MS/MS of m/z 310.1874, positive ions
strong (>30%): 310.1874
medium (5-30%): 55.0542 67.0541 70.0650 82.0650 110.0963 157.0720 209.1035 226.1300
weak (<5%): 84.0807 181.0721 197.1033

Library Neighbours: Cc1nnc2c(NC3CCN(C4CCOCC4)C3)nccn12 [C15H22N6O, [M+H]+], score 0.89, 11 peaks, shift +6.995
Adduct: [M+H]+
Neutral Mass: 309.1801
Formula: C14H23N5O3
Diagnostic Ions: 70.0650 = pyrrolinium (proline/pyrrolidine immonium)
Groups: methoxy; tertiary amine; pyrrolidine
Smiles: COc1nc(NC2CCN(C3CCOCC3)C2)nc(OC)n1
Instrument: Orbitrap ID-X, MSn scans merged into one pseudo-MS2
Collision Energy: merged NCE 20/40/45/60
